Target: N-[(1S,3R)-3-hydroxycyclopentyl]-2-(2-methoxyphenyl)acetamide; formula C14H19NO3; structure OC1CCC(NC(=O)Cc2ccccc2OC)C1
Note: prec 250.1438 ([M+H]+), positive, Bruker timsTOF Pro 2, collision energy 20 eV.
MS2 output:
peak 67.055 I=3 "C5H7+"
peak 84.081 I=25 "C5H10N+"
peak 91.055 I=3 "C7H7+"
peak 102.092 I=46 "C5H12NO+"
peak 121.065 I=100 "C8H9O+"
peak 149.060 I=9 "C9H9O2+"
peak 166.087 I=26 "C9H12NO2+"
peak 232.134 I=41 "C14H18NO2+"
peak 250.145 I=34 "C14H20NO3+"
CCS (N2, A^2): 157.4
